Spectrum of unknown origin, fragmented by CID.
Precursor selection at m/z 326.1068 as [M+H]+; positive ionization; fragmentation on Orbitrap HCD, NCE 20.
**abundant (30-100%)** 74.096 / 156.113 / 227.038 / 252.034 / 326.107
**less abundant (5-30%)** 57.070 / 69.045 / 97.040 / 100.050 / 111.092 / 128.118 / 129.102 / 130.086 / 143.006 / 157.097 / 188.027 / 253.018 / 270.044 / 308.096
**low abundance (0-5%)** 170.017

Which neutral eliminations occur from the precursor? C4H8 (butene) to 270.044. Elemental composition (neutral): C15H17ClFN3O2. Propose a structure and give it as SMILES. CCCCNC(=O)Cc1noc(Cc2ccc(F)cc2Cl)n1.
